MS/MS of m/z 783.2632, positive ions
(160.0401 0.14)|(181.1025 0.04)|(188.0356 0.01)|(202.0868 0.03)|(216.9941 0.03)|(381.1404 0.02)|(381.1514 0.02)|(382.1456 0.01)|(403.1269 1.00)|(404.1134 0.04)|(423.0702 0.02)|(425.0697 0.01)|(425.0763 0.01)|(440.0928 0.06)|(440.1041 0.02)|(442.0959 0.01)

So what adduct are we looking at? [2M+Na]+
Anyone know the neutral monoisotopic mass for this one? 380.1372
What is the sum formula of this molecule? C21H20N2O5
Functional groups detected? amide; imide; benzene ring
Annotated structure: O=C(CN1C(=O)c2ccccc2C1=O)Nc1cccc(OCC2CCCO2)c1
Instrument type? Bruker timsTOF Pro 2
CE: 60 eV
Collision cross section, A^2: 262.8
